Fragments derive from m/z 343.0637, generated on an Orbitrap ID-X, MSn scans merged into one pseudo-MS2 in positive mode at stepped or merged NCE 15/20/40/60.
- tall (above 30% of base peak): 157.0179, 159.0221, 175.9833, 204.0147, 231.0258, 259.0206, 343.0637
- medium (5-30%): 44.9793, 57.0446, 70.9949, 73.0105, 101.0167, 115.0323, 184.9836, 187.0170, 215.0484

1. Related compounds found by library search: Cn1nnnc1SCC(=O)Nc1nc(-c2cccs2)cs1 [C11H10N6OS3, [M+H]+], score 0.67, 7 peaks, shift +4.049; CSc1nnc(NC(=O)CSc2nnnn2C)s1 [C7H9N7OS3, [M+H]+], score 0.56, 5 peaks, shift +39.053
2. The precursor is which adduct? [M+H]+
3. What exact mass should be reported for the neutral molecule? 342.0569
4. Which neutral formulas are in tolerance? C12H13F3O8 (+0.5 ppm), C11H14N6O3S2 (-1.3 ppm), C9H8F2N10OS (-2.1 ppm), C9H14ClF2N6O2P (-2.4 ppm); 64 CHNOPSFCl formulas within 5 ppm
5. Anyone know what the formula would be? C11H14N6O3S2
6. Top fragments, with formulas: 259.0206 C9H11N2O3S2+, 231.0258 C8H11N2O2S2+, 157.0179 C4H5N4OS+
7. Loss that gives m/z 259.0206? C2H4N4
8. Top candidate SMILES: CCOC(=O)c1sc(NC(=O)CSc2nnnn2C)nc1C
